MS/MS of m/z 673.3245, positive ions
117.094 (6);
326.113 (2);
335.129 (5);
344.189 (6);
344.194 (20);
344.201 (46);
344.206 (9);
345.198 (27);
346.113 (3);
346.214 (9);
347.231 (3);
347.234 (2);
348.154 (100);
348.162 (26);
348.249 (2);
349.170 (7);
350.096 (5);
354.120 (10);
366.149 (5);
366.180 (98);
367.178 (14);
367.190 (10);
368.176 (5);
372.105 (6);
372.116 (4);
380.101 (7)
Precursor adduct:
[2M+Na]+
Empirical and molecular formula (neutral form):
C20H23NO3
What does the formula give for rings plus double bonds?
10
functional_groups:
amide, alcohol, benzene ring, pyrrolidine
SMILES:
O=C(CC(c1ccccc1)c1ccccc1)N1CC(O)CC1CO
Give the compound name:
1-[(2S,4R)-4-hydroxy-2-(hydroxymethyl)pyrrolidin-1-yl]-3,3-diphenylpropan-1-one
Which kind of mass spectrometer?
Bruker timsTOF Pro 2
Collision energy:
20 eV
Collision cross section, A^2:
263.9
